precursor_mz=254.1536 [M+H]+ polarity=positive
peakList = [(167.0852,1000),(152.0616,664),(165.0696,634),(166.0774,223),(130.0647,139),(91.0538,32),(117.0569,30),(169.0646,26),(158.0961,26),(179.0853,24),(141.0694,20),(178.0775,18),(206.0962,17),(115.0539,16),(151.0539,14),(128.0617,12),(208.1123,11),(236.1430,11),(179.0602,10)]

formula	C17H19NO
smiles	CC1C(O)CN1C(c1ccccc1)c1ccccc1
instrument	Orbitrap ID-X
collision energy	NCE 60
